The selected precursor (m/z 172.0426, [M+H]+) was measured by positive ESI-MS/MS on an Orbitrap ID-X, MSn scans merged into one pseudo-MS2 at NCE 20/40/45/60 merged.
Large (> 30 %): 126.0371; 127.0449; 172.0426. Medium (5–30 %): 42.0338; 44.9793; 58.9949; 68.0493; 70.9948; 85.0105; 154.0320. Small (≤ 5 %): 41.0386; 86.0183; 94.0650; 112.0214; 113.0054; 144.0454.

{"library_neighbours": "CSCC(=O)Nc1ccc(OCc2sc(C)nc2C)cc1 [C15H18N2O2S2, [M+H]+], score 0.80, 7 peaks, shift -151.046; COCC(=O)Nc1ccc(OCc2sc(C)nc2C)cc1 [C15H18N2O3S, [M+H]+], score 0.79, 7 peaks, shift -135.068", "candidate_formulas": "C7H9NO2S (-0.4 ppm), C5H3F2N5 (-1.9 ppm)", "formula": "C7H9NO2S", "fragments": "154.0320 C7H8NOS+, 127.0449 C6H9NS+, 126.0371 C6H8NS+", "rdbe": "4", "smiles": "Cc1nc(C)c(CC(=O)O)s1"}
